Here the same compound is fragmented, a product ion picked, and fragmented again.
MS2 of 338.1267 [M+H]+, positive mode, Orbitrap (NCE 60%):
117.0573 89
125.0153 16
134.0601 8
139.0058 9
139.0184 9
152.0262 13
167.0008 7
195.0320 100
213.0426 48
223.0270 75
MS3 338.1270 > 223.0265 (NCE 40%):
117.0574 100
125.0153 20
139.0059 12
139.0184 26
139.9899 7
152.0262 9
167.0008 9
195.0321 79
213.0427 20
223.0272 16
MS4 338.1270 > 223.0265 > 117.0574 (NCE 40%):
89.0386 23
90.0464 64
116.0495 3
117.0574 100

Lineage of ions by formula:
C16H21ClN3O3+ -(C6H13NO)-> C10H8ClN2O2+ -(C2HClNO2)-> C8H7N+
formula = C16H20ClN3O3
smiles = CC1CCN(C(=O)c2cc(N3CCNC3=O)ccc2Cl)CC1O
name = 1-[4-chloro-3-(3-hydroxy-4-methylpiperidine-1-carbonyl)phenyl]imidazolidin-2-one
